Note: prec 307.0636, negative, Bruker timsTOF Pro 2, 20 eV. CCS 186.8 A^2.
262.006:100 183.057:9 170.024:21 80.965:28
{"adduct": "[M-H]-", "neutral_mass": "308.0710", "formula": "C10H17ClN4O3S", "fragments": "262.006 C8H9ClN3O3S-", "groups": "amide, sulfonamide, aryl chloride", "smiles": "CN(C)S(=O)(=O)NCCNC(=O)c1cc(Cl)cn1C"}
